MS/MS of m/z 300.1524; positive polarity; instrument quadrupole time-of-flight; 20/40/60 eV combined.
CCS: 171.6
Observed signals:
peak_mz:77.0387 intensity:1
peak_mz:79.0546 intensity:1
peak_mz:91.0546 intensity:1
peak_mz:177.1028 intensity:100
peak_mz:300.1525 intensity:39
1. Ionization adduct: [M+H]+
2. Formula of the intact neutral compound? C14H19F2N3O2
3. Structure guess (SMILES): C1CCCC(c2cc(C(=O)N3CC(O)(C(F)F)C3)[nH]n2)C1
